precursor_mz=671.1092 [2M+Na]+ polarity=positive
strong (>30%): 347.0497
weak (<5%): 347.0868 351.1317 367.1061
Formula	C14H16N2O3S2
Instrument	Bruker timsTOF Pro 2
Collision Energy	20 eV
Ccs	246.0
